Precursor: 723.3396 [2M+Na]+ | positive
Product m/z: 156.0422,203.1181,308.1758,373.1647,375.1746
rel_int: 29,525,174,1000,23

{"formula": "C20H22N4O2", "smiles": "n1cc(-c2nc(-c3ccccc3OC)no2)ccc1N1CCC(C)CC1", "instrument": "Bruker timsTOF Pro 2", "collision_energy": "60 eV", "ccs": "279.4"}
